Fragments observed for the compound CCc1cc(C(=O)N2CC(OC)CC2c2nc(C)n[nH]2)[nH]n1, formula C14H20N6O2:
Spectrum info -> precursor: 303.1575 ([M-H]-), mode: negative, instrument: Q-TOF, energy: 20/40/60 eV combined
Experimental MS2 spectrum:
95.0611 : 8 (C5H7N2-)
120.0560 : 3 (C6H6N3-)
122.0718 : 19 (C6H8N3-)
132.0564 : 6 (C7H6N3-)
138.0670 : 36 (C6H8N3O-)
149.0834 : 8 (C7H9N4-)
164.0826 : 11 (C8H10N3O-)
181.1097 : 5 (C8H13N4O-)
228.1253 : 8
271.1313 : 18 (C13H15N6O-)
288.1335 : 2 (C13H16N6O2-)
303.1572 : 100 (C14H19N6O2-)
